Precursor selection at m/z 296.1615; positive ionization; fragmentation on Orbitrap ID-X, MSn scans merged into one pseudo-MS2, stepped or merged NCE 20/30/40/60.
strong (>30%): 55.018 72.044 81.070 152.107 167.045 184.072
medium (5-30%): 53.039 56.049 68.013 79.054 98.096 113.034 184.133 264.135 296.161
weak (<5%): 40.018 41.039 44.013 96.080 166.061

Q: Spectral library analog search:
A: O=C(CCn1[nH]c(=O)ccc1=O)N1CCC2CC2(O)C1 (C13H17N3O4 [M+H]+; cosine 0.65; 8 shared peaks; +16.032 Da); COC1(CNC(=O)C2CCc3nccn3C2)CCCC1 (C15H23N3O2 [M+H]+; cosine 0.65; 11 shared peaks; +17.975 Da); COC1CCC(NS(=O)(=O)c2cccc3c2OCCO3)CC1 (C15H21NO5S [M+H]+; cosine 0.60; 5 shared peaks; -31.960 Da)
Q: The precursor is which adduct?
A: [M+H]+
Q: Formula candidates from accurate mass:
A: C11H22FN3O5 (-0.4 ppm), C15H17N7 (-1.1 ppm), C12H26FN3S2 (-3.4 ppm), C14H21N3O4 (+3.4 ppm), C12H18FN7O (-5.0 ppm); 11 CHNOPSFCl formulas within 5 ppm
Q: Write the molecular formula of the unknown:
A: C14H21N3O4
Q: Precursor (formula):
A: C14H22N3O4+
Q: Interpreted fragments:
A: 184.072 C7H10N3O3+, 167.045 C7H7N2O3+, 152.107 C9H14NO+, 81.070 C6H9+, 55.018 C3H3O+
Q: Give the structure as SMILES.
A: COC1CCCC(NC(=O)CCn2cc[nH]c(=O)c2=O)C1
